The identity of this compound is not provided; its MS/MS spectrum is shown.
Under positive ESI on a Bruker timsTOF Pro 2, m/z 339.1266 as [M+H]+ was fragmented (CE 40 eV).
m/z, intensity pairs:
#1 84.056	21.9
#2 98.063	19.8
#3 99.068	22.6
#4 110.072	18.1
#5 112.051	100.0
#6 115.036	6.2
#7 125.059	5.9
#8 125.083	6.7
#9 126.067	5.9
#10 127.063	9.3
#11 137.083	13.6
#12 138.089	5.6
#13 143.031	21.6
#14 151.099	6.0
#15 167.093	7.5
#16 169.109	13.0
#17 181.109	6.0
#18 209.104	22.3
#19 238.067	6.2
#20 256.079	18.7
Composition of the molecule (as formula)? C15H16F2N4O3
Resolved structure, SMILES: Cn1cnnc1C1CN(C(=O)COc2ccc(F)c(F)c2)CCO1
Compound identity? 2-(3,4-difluorophenoxy)-1-[2-(4-methyl-4H-1,2,4-triazol-3-yl)morpholin-4-yl]ethan-1-one
